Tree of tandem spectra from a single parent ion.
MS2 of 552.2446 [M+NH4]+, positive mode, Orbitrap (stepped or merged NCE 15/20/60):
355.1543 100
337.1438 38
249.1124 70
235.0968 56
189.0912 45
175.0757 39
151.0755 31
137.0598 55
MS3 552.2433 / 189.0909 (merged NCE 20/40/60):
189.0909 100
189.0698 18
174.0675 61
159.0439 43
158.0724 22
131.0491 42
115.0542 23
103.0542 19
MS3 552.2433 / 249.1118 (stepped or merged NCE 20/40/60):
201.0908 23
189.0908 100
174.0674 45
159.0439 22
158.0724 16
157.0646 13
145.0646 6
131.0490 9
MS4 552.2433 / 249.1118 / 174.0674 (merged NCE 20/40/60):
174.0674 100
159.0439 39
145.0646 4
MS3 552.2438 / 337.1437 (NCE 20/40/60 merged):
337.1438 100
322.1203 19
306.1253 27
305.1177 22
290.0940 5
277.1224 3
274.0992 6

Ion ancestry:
C27H38NO11+, minus C15H25NO9 gives C12H13O2+
C27H38NO11+, minus C13H21NO7 gives C14H17O4+, minus C3H7O2 gives C11H10O2+
C27H38NO11+, minus C6H17NO7 gives C21H21O4+
Anyone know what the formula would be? C27H34O11. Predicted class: Lignans, neolignans and related compounds / Lignan glycosides. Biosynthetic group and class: Shikimates and Phenylpropanoids; Lignans. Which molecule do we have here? Phillyrin. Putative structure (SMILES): COc1ccc(C2OCC3C(c4ccc(OC5OC(CO)C(O)C(O)C5O)c(OC)c4)OCC23)cc1OC. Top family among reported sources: Oleaceae.
